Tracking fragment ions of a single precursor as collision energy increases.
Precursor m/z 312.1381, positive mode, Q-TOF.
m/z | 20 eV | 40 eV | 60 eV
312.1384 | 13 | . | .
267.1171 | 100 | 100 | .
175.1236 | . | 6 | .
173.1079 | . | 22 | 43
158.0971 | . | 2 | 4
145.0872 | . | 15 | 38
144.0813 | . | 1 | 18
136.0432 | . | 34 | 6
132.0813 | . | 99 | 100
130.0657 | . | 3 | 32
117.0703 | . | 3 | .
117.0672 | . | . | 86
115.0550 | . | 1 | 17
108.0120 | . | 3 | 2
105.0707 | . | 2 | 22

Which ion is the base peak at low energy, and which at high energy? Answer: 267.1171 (C13H19N2O2S+) and 132.0813 (C9H10N+), respectively.
{"adduct": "[M+H]+", "fragments": "267.1171 C13H19N2O2S+; 173.1079 C11H13N2+; 144.0813 C10H10N+; 136.0432 C4H10NO2S+; 132.0813 C9H10N+; 130.0657 C9H8N+; 115.0550 C9H7+; 105.0707 C8H9+", "formula": "C14H21N3O3S", "smiles": "CCS(=O)(=O)NCCN1CCc2ccccc2C1C(N)=O"}
